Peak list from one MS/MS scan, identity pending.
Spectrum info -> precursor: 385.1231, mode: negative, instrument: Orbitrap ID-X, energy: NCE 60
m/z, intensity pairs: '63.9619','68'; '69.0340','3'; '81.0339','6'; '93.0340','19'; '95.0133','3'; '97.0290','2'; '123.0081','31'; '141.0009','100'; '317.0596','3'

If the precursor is [M-H]-, then M = 385.1231 + 1.0073 = 386.1304 Da.
How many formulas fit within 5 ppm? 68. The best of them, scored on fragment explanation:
C20H22N2O4S +0.9 ppm, 100%
C14H28Cl2N4O2S -1.6 ppm, 100%
C10H20F2N8O4S +1.9 ppm, 100%
C17H26ClF3O2S +2.5 ppm, 100%
Parsimony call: C20H22N2O4S (+0.9 ppm, RDBE 11) beats C14H28Cl2N4O2S, which covers the fragments equally but needs more heteroatom kinds.
Subformula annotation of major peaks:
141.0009 C6H5O2S-, loss of C14H16N2O2
81.0339 C5H5O-, loss of C15H16N2O3S
63.9619 O2S-, loss of C20H21N2O2
Substructure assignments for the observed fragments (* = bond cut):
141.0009 *S(=O)(=O)c1ccccc1
Annotation: O=C(c1cccc(C(=O)NC2CC(S(=O)(=O)c3ccccc3)C2)c1)N(C)C, C20H22N2O4S
